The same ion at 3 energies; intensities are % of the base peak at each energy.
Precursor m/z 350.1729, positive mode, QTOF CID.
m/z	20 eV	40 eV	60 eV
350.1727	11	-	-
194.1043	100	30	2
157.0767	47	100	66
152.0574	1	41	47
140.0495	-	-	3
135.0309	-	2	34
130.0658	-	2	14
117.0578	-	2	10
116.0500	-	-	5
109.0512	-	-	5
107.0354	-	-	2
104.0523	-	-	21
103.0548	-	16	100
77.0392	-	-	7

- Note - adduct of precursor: [M+H]+
- Fragmentation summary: 194.1043 C8H12N5O+; 157.0767 C10H9N2+; 152.0574 C5H6N5O+; 135.0309 C5H3N4O+
- What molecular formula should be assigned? C18H19N7O
- Structure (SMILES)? N#Cc1cn(C(C)C)nc1NC(=O)NCc1ncc(-c2ccccc2)[nH]1
